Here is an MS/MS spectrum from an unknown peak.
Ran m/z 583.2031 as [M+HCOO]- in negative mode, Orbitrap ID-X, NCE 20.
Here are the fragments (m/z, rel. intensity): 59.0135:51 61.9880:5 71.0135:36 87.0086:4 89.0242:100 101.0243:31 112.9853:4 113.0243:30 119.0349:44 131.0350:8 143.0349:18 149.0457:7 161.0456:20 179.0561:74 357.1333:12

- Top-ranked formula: C26H34O12
- Does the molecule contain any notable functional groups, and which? phenol, alcohol, methoxy, glycoside, benzene ring
- Molecular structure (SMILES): COc1cc(C2OCC(C(OC3OC(CO)C(O)C(O)C3O)c3ccc(O)c(OC)c3)C2CO)ccc1O
- Chemical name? Tanegoside (Not validated)
